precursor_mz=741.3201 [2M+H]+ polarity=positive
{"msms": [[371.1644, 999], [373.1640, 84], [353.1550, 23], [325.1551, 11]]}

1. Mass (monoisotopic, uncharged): 370.1562
2. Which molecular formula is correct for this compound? C17H26N2O5S
3. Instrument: Bruker timsTOF Pro 2
4. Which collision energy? 20 eV
5. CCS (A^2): 273.7
